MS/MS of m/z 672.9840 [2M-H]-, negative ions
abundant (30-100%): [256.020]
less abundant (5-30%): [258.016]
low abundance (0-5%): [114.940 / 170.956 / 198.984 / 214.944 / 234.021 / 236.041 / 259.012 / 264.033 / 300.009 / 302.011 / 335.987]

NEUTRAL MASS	336.9942
FORMULA	C12H13Cl2NO4S
PRECURSOR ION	C24H25Cl4N2O8S2-
SMILES	O=C(O)CN(C(=O)c1cc(Cl)sc1Cl)C1CCOCC1
NAME	2-[1-(2,5-dichlorothiophen-3-yl)-N-(oxan-4-yl)formamido]acetic acid
INSTRUMENT	Bruker timsTOF Pro 2
COLLISION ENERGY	60 eV
CCS	255.6
